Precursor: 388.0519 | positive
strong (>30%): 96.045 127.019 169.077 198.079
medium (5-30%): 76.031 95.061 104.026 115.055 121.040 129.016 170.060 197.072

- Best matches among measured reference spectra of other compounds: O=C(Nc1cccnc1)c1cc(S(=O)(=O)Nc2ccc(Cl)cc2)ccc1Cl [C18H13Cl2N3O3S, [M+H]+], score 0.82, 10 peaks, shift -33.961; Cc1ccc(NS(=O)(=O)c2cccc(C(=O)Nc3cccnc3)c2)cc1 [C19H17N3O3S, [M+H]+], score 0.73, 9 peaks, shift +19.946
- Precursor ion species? [M+H]+
- Candidate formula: C18H14ClN3O3S
- SMILES: c1(S(=O)(=O)Nc2cccc(Cl)c2)cccc(C(=O)Nc2cccnc2)c1
- Instrument: Bruker timsTOF Pro 2
- Energy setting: 60 eV
- CCS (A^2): 188.8
